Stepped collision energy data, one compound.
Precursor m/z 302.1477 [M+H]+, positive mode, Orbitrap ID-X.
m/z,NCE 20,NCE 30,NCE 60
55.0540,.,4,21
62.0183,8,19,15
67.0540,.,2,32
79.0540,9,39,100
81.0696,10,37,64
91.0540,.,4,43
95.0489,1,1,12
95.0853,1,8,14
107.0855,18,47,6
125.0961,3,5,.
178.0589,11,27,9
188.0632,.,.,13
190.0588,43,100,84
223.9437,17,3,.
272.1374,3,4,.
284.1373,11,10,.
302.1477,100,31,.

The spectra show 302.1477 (C14H19F3N3O+) as the strongest signal at low energy, with 79.0540 (C6H7+) taking its place at high energy.
Fragments: 284.1373 C14H17F3N3+, 190.0588 C7H7F3N3+, 178.0589 C6H7F3N3+, 107.0855 C8H11+, 95.0853 C7H11+, 95.0489 C6H7O+, 91.0540 C7H7+, 81.0696 C6H9+
Formula: C14H18F3N3O
Smiles: Cc1cc(C(F)(F)F)nc(N2CCCC23CCOCC3)n1
